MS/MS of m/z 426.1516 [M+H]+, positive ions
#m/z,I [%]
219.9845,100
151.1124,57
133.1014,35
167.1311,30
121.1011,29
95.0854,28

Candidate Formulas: C17H28ClNO9 (-2.2 ppm), C10H24ClF3N9O2P (+2.8 ppm), C12H25F2N3O11 (-3.3 ppm), C21H28ClNO4S (+3.7 ppm), C20H28NO5PS (+4.1 ppm); 92 CHNOPSFCl formulas within 5 ppm
Formula: C21H28ClNO4S
Precursor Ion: C21H29ClNO4S+
Fragments: 167.1311 C10H17NO+, 151.1124 C10H15O+, 133.1014 C10H13+
Groups: sulfonamide; benzene ring; aryl chloride
Smiles: Clc1ccc(OCC2CCC2)c(S(=O)(=O)N2CC3(CCOCC3)C2C2CC2)c1
Instrument: Orbitrap ID-X
Collision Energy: NCE 15
